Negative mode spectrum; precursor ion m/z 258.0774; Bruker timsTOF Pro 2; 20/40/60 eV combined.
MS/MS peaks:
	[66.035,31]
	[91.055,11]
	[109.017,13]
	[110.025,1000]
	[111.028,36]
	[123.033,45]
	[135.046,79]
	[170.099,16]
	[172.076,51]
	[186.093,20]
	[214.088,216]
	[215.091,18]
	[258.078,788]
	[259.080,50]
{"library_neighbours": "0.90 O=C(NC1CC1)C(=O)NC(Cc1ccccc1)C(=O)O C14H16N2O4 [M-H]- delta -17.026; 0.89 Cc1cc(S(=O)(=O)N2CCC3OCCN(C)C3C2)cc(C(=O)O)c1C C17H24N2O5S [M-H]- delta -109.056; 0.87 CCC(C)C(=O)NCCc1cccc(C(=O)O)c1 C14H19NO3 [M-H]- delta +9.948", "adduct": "[M-H]-", "formula": "C14H13NO4", "neutral_losses": "CO2 (carbon dioxide) to 214.088", "smiles": "O=C(O)c1ccc(CCNC(=O)c2ccco2)cc1", "name": "4-{2-[(furan-2-yl)formamido]ethyl}benzoic acid"}
